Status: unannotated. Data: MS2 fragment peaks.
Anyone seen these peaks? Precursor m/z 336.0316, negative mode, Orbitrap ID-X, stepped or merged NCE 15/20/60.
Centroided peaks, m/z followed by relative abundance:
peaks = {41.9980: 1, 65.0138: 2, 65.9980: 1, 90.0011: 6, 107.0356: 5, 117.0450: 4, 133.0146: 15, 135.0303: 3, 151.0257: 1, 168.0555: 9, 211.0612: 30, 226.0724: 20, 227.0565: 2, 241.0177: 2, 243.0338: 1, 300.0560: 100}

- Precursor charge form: [M+Cl]-
- Which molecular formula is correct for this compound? C13H11N5O2S
- Translate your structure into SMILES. NC(=O)CSc1nc2[nH]ncc2c(=O)n1-c1ccccc1
